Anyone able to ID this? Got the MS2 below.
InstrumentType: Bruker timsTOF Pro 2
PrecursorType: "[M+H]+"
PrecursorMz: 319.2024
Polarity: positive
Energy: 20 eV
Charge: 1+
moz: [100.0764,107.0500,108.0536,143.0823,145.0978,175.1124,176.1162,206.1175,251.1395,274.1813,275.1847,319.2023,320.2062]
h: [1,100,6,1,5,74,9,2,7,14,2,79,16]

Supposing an [M+H]+ ion, M works out to 319.2024 - 1.0073 = 318.1951 Da.
17 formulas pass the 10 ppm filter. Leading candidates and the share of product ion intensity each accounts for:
C11H26N8OS +0.3 ppm, 49%
C18H26N2O3 +2.5 ppm, 92%
C13H27ClN6O +5.1 ppm, 46%
C12H27N6O2P +5.7 ppm, 49%
C11H23FN8O2 +7.3 ppm, 77%
Top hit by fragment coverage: C18H26N2O3 [+2.5 ppm, RDBE 7]
Explaining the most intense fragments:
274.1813 C17H24NO2+, loss of formamide (or NH3 + CO) (CH3NO)
251.1395 C13H19N2O3+, loss of C5H8
175.1124 C12H15O+, loss of C6H12N2O2
145.0978 C6H13N2O2+, loss of C12H14O
107.0500 C7H7O+, loss of C11H20N2O2
Fragment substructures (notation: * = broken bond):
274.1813 *C1CC(OC)CN1Cc1ccccc1OC1CCCC1
251.1395 *Oc1ccccc1CN1CC(OC)CC1C(N)=O
175.1124 *Cc1ccccc1OC1CCCC1
145.0978 *N1CC(OC)CC1C(N)=O
This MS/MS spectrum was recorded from c1cccc(OC2CCCC2)c1CN1CC(OC)CC1C(N)=O, which has the formula C18H26N2O3.
